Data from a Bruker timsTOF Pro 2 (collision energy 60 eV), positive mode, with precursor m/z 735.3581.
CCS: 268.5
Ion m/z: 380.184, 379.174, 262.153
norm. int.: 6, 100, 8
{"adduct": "[2M+Na]+", "formula": "C19H24N4O3", "rdbe": "10", "groups": "amide; methoxy; pyridine; pyrrolidine", "name": "2-[(2S,4R)-4-methoxy-2-[(pyridin-3-yloxy)methyl]pyrrolidine-1-carbonyl]-N,N-dimethylpyridin-4-amine", "smiles": "COC1CC(COc2cccnc2)N(C(=O)c2cc(N(C)C)ccn2)C1"}
